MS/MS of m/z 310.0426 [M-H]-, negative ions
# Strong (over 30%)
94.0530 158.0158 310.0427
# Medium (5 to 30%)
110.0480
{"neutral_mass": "311.0495", "formula": "C13H14ClN3O2S", "rdbe": "8", "smiles": "Cc1n[nH]c(C)c1S(=O)(=O)N1CCc2c(Cl)cccc21", "instrument": "Bruker timsTOF Pro 2", "collision_energy": "stepped 20/40/60 eV", "ccs": "175.1"}
